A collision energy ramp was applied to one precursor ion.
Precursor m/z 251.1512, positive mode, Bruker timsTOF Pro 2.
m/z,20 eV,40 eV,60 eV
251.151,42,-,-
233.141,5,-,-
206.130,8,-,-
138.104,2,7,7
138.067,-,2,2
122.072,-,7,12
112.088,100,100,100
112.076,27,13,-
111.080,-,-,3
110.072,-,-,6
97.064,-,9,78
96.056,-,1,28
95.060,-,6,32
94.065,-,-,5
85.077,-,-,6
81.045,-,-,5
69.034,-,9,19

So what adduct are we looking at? [M+H]+. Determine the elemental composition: C12H18N4O2. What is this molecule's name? (2S,4S)-N-(1,5-dimethyl-1H-pyrazol-3-yl)-4-methyl-6-oxopiperidine-2-carboxamide. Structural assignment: Cc1cc(NC(=O)C2CC(C)CC(=O)N2)nn1C.
